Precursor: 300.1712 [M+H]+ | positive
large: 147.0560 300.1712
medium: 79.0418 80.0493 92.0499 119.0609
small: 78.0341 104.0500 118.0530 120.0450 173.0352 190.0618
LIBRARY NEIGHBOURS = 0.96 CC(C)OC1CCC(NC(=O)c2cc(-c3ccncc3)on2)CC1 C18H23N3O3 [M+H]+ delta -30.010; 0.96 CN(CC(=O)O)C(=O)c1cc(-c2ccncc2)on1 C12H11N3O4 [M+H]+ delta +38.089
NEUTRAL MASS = 299.1634
FORMULA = C17H21N3O2
PRECURSOR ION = C17H22N3O2+
SMILES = C1CC(C)(C)CCC1NC(=O)c1cc(-c2ccncc2)on1
INSTRUMENT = Bruker timsTOF Pro 2
COLLISION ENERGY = stepped 20/40/60 eV
CCS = 190.6
